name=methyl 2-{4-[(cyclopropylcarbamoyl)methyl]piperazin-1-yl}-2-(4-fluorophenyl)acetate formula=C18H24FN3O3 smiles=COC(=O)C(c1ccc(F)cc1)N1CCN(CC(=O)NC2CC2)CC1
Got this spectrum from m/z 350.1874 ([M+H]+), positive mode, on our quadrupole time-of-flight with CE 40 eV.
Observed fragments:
97.0763(188) "C5H9N2+"; 98.0841(700) "C5H10N2+"; 99.0919(580) "C5H11N2+"; 109.0450(94) "C7H6F+"; 139.0560(999) "C8H8FO+"; 167.0508(150) "C9H8FO2+"; 205.1147(81) "C12H14FN2+"; 265.1352(119) "C14H18FN2O2+"
Ion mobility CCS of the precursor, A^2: 182.7
